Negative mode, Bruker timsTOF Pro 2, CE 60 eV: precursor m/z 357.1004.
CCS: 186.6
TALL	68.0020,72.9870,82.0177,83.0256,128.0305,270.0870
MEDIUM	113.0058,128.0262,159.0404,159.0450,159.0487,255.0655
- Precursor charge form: [M-H]-
- what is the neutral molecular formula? C15H17F3N4OS
- Assign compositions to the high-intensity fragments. 83.0256 C3H3N2O-
- Molecular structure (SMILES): CCc1nnc(NC(=O)CN(C)Cc2ccc(C(F)(F)F)cc2)s1
